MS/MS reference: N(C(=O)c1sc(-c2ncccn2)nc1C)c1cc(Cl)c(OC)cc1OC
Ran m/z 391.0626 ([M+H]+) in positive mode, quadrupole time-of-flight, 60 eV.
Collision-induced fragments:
large: 106.0407,136.0096,177.0360,178.0436 [C8H8N3S+]
medium: 204.0229 [C9H6N3OS+],176.0286,70.9955,79.0305,72.0036
small: 123.0023,134.0723,73.0116,344.0137,93.0455
CCS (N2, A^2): 190.4
